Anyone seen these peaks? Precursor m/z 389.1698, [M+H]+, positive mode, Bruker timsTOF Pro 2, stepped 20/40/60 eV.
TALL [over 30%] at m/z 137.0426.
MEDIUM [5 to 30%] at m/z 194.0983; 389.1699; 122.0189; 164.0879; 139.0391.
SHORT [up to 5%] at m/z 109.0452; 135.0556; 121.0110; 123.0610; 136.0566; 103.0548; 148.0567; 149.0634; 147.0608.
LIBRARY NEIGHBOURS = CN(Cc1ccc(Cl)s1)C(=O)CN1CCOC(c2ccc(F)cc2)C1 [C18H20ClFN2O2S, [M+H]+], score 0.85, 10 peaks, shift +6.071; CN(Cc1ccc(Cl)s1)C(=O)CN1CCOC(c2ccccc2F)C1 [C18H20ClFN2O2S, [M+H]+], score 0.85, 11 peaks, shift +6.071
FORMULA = C21H25FN2O2S
PRECURSOR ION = C21H26FN2O2S+
FRAGMENTS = 194.0983 C11H13FNO+; 164.0879 C10H11FN+; 122.0189 C7H6S+; 109.0452 C7H6F+
GROUPS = amide; tertiary amine; thioether; benzene ring; morpholine; aryl fluoride
SMILES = CSc1ccc(CN(C)C(=O)CN2CCOC(c3ccc(F)cc3)C2)cc1
